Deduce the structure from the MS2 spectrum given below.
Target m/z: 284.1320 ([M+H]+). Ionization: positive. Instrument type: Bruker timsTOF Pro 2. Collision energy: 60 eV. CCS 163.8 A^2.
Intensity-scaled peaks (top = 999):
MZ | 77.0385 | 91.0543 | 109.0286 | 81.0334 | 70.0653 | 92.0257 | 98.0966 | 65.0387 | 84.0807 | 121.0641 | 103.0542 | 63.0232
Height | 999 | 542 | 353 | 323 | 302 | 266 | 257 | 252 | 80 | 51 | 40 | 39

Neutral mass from [M+H]+: 284.1320 - 1.0073 = 283.1247 Da.
Taking C14H21NO3S from the 18 candidates at 10 ppm (+1.8 ppm error, RDBE 5).
Fragment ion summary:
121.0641 C8H9O+, loss of C6H13NO2S
103.0542 C8H7+, loss of C6H15NO3S
98.0966 C6H12N+, loss of C8H10O3S
92.0257 C6H4O+, loss of C8H18NO2S
91.0543 C7H7+, loss of C7H15NO3S
84.0807 C5H10N+, loss of C9H12O3S
77.0385 C6H5+, loss of C8H17NO3S; phenyl
70.0653 C4H8N+, loss of C10H14O3S
65.0387 C5H5+, loss of C9H17NO3S
Parts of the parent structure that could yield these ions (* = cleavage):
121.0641 *c1ccc(OCC)cc1
98.0966 *N1CCCCCC1
92.0257 *Oc1ccc(*)cc1
77.0385 *c1ccc(*)cc1
The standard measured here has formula C14H21NO3S and structure CCOc1ccc(S(=O)(=O)N2CCCCCC2)cc1.
